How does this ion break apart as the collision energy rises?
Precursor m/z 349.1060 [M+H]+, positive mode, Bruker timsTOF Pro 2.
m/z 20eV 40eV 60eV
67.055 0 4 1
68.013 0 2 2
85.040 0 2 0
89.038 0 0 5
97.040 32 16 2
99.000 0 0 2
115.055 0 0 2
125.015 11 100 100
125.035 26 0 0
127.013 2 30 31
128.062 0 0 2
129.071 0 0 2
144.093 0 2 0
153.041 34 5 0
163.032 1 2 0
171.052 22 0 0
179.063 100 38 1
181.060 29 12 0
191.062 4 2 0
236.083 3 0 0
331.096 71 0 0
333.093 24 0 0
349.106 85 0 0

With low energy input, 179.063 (C11H12Cl+) is the prominent product ion; with high energy input, 125.015 (C7H6Cl+) is.
- Which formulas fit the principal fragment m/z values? 331.096 C16H16ClN4O2+, 179.063 C11H12Cl+, 171.052 C5H7N4O3+, 153.041 C5H5N4O2+, 125.015 C7H6Cl+
- Which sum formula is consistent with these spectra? C16H17ClN4O3
- What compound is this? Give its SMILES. O=C(Cn1cc(C(=O)O)nn1)NC1(c2cccc(Cl)c2)CCCC1
